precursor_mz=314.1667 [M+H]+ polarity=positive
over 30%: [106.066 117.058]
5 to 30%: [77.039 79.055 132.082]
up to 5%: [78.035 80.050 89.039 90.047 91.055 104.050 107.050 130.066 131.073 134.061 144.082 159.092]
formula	C18H20FN3O
precursor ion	C18H21FN3O+
fragments	134.061 C8H8NO+
smiles	NC(=O)c1ccc(CN2CCC(F)(c3ccccn3)CC2)cc1
instrument	Bruker timsTOF Pro 2
collision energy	60 eV
ccs	173.7
